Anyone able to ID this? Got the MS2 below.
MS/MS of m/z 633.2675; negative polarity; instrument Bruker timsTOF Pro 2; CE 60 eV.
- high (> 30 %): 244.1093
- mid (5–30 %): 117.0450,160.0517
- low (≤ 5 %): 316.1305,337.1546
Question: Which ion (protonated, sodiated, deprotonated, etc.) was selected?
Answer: [2M-H]-
Question: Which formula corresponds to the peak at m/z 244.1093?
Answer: C13H14N3O2-
Question: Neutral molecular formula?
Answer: C16H19N3O4
Question: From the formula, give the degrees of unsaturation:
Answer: 9
Question: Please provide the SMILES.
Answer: C1(CN(CCC(=O)O)C(=O)c2ccc3[nH]ncc3c2)CCCO1
